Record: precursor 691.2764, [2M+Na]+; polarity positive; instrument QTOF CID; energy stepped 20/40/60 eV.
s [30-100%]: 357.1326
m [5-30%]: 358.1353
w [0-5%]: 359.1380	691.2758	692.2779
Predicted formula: C19H18N4O2. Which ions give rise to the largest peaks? 357.1326 C19H18N4NaO2+.
